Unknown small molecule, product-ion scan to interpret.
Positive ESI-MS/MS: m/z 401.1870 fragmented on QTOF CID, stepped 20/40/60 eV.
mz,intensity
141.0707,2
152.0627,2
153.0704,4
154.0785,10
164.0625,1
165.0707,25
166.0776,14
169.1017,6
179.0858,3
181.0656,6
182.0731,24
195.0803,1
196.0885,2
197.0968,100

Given [M+H]+, one obtains M = 401.1870 - 1.0073 = 400.1797 Da.
Entry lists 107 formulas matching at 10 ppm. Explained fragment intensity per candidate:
C22H25FN2O4 -0.3 ppm, 100%
C18H24N8OS +0.9 ppm, 100%
C23H29O4P -1.6 ppm, 100%
C24H29ClO3 -2.0 ppm, 100%
C25H24N2O3 +2.6 ppm, 100%
While C25H24N2O3 and C23H29O4P explain an equal share of the peaks, the assignment goes to C25H24N2O3 (+2.6 ppm, RDBE 15).
Product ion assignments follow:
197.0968 C14H13O+, loss of C11H12N2O2
182.0731 C13H10O+, loss of C12H15N2O2
166.0776 C13H10+, loss of C12H15N2O3
165.0707 C13H9+, loss of C12H16N2O3
154.0785 C12H10+, loss of C13H15N2O3
It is N-[(3-methoxyphenyl)(phenyl)methyl]-1-methyl-2-oxo-1,2,3,4-tetrahydroquinoline-6-carboxamide, C25H24N2O3; SMILES string COc1cccc(C(NC(=O)c2ccc3c(c2)CCC(=O)N3C)c2ccccc2)c1.
